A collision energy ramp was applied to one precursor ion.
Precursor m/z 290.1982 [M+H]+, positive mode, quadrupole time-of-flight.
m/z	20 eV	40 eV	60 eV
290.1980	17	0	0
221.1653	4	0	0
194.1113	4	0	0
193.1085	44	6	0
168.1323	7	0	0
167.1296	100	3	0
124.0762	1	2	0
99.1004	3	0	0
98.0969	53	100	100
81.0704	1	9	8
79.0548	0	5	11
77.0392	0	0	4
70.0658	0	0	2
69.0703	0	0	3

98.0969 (C6H12N+) becomes the base peak at high energy, while 167.1296 (C8H15N4+) holds that role at low energy.
Major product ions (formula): 193.1085 C9H13N4O+, 167.1296 C8H15N4+, 98.0969 C6H12N+, 79.0548 C6H7+. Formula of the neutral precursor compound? C15H23N5O. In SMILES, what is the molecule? O=C(NC1CC=CCC1)N1CCC(Cn2cncn2)CC1.
